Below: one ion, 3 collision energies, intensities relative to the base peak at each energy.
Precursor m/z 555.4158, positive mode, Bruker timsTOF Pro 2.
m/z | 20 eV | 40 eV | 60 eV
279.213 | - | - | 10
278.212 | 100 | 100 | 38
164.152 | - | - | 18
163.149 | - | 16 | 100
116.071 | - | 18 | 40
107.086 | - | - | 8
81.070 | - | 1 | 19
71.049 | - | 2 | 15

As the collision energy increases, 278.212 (C17H28NO2+) gives way to 163.149 (C12H19+) as the dominant ion.
- Ion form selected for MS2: [2M+H]+
- What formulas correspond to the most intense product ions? 278.212 C17H28NO2+, 163.149 C12H19+, 116.071 C5H10NO2+, 81.070 C6H9+, 71.049 C4H7O+
- Composition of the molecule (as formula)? C17H27NO2
- Proper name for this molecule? N-[1-(adamantan-1-yl)ethyl]oxolane-2-carboxamide
- Can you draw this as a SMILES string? CC(NC(=O)C1CCCO1)C12CC3CC(CC(C3)C1)C2
